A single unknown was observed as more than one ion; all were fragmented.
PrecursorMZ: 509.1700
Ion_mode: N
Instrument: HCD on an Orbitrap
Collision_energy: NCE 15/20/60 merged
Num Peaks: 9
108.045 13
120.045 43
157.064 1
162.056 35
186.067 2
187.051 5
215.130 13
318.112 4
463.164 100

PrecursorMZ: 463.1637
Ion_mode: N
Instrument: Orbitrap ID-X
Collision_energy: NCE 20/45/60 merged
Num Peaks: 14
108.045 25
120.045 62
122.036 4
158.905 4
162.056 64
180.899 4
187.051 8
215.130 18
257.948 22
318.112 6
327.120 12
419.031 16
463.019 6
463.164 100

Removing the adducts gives 464.1718 from 509.1700 as [M+HCOO]-, 464.1710 from 463.1637 as [M-H]-.
Give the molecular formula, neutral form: C24H25ClN6O2
For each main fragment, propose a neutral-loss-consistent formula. from the [M-H]- precursor, 318.112 C15H17ClN5O-; 162.056 C9H8NO2-; 120.045 C7H6NO-; 108.045 C6H6NO-
Structure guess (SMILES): C=CC(=O)Nc1cccc(Oc2nc(Nc3ccc(N4CCN(C)CC4)cc3)ncc2Cl)c1
